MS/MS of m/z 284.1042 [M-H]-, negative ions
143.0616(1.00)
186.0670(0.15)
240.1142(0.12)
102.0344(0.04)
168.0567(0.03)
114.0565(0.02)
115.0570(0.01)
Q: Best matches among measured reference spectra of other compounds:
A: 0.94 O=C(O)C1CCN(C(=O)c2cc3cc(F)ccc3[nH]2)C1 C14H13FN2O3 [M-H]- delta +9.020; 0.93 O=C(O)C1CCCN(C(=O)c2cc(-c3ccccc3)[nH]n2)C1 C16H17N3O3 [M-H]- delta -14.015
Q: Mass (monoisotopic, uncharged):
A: 285.1113
Q: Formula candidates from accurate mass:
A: C15H15N3O3 (+0.5 ppm), C7H17ClFN7O2 (-0.5 ppm), C13H20NO4P (-5.3 ppm), C8H12FN9O2 (+5.9 ppm); 30 CHNOPSFCl formulas within 10 ppm
Q: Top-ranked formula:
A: C15H15N3O3
Q: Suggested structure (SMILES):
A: C1CC(C(=O)O)CN1C(=O)c1cc(-c2ccccc2)[nH]n1
Q: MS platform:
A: Bruker timsTOF Pro 2
Q: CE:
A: 40 eV
Q: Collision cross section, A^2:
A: 169.9
